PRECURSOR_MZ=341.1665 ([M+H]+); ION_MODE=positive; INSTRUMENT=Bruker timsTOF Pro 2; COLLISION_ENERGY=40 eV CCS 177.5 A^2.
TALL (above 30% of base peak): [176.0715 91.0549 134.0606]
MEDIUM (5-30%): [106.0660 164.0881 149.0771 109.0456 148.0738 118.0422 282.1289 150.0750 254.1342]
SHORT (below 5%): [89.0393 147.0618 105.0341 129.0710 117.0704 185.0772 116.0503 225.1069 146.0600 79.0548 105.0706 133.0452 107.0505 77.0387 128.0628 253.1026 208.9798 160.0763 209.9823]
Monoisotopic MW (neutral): 340.1587
Proposed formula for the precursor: C20H22FN2O2+
Label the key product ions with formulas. 176.0715 C10H10NO2+; 164.0881 C10H11FN+; 149.0771 C10H10F+
What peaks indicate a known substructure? 109.0456 = fluorobenzyl
Give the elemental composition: C20H21FN2O2
Functional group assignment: amide, benzene ring, pyrrolidine, aryl fluoride
Inferred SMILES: c1ccc(C2CCCN2C(=O)c2ccc(CNC(C)=O)cc2)cc1F
